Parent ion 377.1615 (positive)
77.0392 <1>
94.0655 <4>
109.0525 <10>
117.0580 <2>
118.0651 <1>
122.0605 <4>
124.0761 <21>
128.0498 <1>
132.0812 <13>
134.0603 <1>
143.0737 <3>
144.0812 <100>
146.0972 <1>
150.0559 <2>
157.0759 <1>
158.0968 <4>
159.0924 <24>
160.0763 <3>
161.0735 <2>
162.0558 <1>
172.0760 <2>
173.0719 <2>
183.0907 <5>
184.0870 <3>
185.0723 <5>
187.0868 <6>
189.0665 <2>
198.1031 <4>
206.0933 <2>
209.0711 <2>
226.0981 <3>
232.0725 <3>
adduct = [M+H]+
formula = C21H20N4O3
precursor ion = C21H21N4O3+
fragments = 198.1031 C12H12N3+; 144.0812 C10H10N+; 132.0812 C9H10N+; 124.0761 C7H10NO+; 94.0655 C6H8N+
groups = amide; methoxy; benzene ring; indole
smiles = C(=O)(Cc1noc(Cc2cn(C)c3ccccc23)n1)Nc1ccccc1OC
name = N-(2-methoxyphenyl)-2-{5-[(1-methyl-1H-indol-3-yl)methyl]-1,2,4-oxadiazol-3-yl}acetamide
instrument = Bruker timsTOF Pro 2
collision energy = 40 eV
ccs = 187.8
